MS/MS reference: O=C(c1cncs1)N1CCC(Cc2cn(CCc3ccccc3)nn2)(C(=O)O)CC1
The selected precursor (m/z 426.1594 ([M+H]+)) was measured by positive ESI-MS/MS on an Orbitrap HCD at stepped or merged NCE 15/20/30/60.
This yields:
[79.054, 8]
[83.990, 2]
[91.054, 3]
[95.049, 4]
[103.054, 6]
[105.070, 100]
[111.985, 15]
[136.087, 3]
[240.150, 6]
[380.154, 7]
[408.149, 7]
[426.159, 23]
